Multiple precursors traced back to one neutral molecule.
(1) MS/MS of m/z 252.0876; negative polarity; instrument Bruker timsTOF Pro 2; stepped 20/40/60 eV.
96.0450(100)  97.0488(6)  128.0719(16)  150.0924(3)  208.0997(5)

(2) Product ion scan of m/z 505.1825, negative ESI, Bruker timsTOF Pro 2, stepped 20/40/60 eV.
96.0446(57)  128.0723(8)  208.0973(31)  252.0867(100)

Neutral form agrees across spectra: 253.0949 from 252.0876 as [M-H]-; 253.0949 from 505.1825 as [2M-H]-.
What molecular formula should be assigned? C12H15NO5. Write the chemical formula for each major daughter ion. from the [2M-H]- precursor, 252.0867 C12H14NO5-; 208.0973 C11H14NO3-; 128.0723 C6H10NO2-; 96.0446 C5H6NO-. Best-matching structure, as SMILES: C1(C(=O)NCc2ccc(C(=O)O)o2)CCCOC1.
